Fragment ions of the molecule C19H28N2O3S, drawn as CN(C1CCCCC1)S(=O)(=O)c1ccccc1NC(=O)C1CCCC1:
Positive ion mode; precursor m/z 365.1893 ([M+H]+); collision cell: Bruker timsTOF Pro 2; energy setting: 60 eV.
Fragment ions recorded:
peak 69.0701 / 100 C5H9+, peak 92.0496 / 35 C6H6N+, peak 108.0443 / 11, peak 83.0855 / 8 C6H11+, peak 114.1281 / 5 C7H16N+, peak 80.0496 / 3 C5H6N+, peak 97.0645 / 3 C6H9O+, peak 65.0385 / 2 C5H5+, peak 67.0539 / 2 C5H7+
CCS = 181.1
